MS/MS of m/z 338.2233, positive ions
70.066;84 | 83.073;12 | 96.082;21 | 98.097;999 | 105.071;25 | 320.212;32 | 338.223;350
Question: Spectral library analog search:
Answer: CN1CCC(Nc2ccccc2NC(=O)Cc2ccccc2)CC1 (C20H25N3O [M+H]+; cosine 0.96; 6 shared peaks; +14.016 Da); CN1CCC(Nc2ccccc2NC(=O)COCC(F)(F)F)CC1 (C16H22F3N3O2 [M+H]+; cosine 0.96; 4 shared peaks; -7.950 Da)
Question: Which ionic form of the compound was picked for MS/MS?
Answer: [M+H]+
Question: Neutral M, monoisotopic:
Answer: 337.2154
Question: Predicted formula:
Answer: C21H27N3O
Question: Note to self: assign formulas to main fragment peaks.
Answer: 320.212 C21H26N3+, 98.097 C6H12N+, 70.066 C4H8N+
Question: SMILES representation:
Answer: Cc1ccc(CC(=O)Nc2ccccc2NC2CCN(C)CC2)cc1
Question: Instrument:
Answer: Bruker timsTOF Pro 2
Question: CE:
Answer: stepped 20/40/60 eV
Question: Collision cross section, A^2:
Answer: 178.0
